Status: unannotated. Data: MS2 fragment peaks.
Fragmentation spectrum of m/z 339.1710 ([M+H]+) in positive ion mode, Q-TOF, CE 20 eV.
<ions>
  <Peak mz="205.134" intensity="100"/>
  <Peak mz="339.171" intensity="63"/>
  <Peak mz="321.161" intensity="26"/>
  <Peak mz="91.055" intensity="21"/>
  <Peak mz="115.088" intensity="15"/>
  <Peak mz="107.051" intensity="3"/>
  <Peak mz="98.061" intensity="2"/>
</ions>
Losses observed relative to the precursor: H2O (water) to 321.161. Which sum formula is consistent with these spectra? C20H22N2O3. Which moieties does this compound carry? amide; lactam; phenol; benzene ring. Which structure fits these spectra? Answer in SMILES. O=C(Cc1ccccc1O)NCC1CC(=O)N(Cc2ccccc2)C1.
